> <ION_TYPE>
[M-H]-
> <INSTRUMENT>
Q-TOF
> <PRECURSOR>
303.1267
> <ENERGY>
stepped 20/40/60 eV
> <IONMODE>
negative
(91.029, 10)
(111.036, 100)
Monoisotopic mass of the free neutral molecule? 304.1336
Which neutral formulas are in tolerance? C15H17FN4O2 (+1.4 ppm), C12H23F3O3S (+6.5 ppm), C7H22ClFN8S (-6.9 ppm), C12H21FN4O2S (-9.7 ppm); 35 CHNOPSFCl formulas within 10 ppm
Identify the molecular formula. C15H17FN4O2
Any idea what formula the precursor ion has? C15H16FN4O2-
Number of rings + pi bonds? 9
Identify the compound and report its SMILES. C(NC(=O)Nc1ccncc1F)c1ccc(OC(C)C)nc1
